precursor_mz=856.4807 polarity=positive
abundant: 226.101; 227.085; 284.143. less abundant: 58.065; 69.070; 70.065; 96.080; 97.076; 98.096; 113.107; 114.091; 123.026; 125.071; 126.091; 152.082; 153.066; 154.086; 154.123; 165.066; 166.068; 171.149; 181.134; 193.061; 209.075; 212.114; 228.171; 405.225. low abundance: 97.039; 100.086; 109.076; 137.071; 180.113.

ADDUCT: [M+H]+
FORMULA: C36H65N13O9S
PRECURSOR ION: C36H66N13O9S+
FRAGMENTS: 227.085 C10H15N2O2S+; 154.086 C8H12NO2+; 153.066 C7H9N2O2+; 96.080 C6H10N+; 70.065 C4H8N+
SMILES: [N-]=[N+]=NCC(=O)NC(CCCN=C(N)N)C(=O)NCC(=O)NCCCCCC(=O)NCCCOCCOCCOCCCNC(=O)CCCCC1SCC2NC(=O)NC21
INSTRUMENT: Orbitrap ID-X
COLLISION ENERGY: NCE 20/30/60 merged
